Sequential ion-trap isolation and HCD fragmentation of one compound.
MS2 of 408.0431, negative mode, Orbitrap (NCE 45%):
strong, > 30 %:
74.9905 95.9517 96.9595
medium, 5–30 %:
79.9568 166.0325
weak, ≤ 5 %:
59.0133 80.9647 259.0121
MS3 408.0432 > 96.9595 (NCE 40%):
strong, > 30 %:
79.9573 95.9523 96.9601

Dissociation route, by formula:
C14H18NO9S2- -(C14H17NO5S)-> HO4S-
- Ionized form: [M-H]-
- Composition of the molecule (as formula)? C14H19NO9S2
- Chemical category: Organic oxygen compounds / Organooxygen compounds
- Predicted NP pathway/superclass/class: Amino acids and Peptides > Amino acid glycosides
- 2D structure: O=S(=O)(O)ON=C(Cc1ccccc1)SC1OC(CO)C(O)C(O)C1O
- State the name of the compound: Glucotropaeolin
- Most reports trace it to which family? Brassicaceae
